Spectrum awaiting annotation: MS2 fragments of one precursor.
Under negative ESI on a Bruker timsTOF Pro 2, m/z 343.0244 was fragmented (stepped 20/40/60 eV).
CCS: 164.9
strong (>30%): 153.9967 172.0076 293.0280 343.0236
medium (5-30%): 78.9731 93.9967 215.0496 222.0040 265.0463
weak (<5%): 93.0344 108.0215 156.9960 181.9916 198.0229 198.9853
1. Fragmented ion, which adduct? [M-H]-
2. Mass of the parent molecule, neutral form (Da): 344.0312
3. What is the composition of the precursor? C10H13F2N2O5S2-
4. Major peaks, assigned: 293.0280 C9H13N2O5S2-, 265.0463 C9H11F2N2O3S-, 222.0040 C7H6F2NO3S-, 215.0496 C8H11N2O3S-, 172.0076 C6H6NO3S-, 153.9967 C6H4NO2S-, 93.9967 CH4NO2S-, 78.9731 HNO2S-
5. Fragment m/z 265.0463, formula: C9H11F2N2O3S-
6. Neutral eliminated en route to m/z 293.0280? CF2
7. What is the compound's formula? C10H14F2N2O5S2
8. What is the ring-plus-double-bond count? 4
9. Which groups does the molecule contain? sulfonamide, benzene ring
10. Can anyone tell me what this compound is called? N-{2-[2-(difluoromethoxy)benzenesulfonamido]ethyl}methanesulfonamide
11. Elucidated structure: CS(=O)(=O)NCCNS(=O)(=O)c1ccccc1OC(F)F
